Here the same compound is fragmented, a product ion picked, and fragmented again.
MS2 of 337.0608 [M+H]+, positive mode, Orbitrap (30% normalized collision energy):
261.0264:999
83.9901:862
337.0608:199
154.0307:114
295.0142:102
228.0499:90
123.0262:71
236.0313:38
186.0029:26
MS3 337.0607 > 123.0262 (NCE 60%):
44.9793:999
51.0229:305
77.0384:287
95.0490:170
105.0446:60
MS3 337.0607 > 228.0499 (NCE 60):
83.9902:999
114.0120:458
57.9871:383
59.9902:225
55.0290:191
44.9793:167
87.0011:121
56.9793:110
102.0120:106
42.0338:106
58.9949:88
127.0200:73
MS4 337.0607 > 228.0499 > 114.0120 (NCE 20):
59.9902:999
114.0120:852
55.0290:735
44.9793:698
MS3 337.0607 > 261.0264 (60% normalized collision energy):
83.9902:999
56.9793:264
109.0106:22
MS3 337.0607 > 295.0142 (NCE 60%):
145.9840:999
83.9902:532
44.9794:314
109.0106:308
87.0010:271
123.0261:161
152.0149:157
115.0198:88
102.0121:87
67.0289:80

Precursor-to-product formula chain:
C14H17N4S3+ -(C7H10N4S2)-> C7H7S+
C14H17N4S3+ -(C6H5S)-> C8H12N4S2+
C14H17N4S3+ -(C3H8S)-> C11H9N4S2+
C14H17N4S3+ -(C3H6)-> C11H11N4S3+
formula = C14H16N4S3
smiles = CC(C)SCc1nnc2sc(CSc3ccccc3)nn12
